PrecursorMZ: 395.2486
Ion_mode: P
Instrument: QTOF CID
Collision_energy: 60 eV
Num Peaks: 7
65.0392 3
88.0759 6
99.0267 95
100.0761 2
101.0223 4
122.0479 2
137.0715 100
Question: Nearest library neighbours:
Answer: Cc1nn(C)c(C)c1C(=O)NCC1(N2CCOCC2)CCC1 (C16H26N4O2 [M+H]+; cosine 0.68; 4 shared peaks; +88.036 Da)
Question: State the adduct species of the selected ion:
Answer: [M+H]+
Question: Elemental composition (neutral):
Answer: C20H34N4O2S
Question: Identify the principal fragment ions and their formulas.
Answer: 137.0715 C7H9N2O+, 99.0267 C5H7S+, 88.0759 C4H10NO+
Question: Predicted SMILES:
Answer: CC(C)c1cc(C(=O)NCC2(N3CCOCC3)CCSC2)nn1C(C)(C)C
